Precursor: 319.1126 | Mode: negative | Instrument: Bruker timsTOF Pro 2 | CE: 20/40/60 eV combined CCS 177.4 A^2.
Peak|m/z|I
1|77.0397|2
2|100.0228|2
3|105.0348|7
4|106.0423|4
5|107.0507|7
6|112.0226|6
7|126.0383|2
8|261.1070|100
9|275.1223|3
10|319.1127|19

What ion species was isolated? [M-H]-. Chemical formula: C16H20N2O3S. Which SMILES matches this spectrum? CCc1nc(CN(C)Cc2ccc(OCC(=O)O)cc2)cs1.
